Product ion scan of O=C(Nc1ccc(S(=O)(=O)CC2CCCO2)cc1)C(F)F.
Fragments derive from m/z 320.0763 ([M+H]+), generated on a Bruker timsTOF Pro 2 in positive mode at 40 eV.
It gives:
Ion m/z              RelativeIntensity
67.054               18
120.045              12
122.040              18
124.056              11
140.016              15
141.001              60
150.036              41
170.042              54
172.058              13
186.038              11
198.048              17
218.008              100
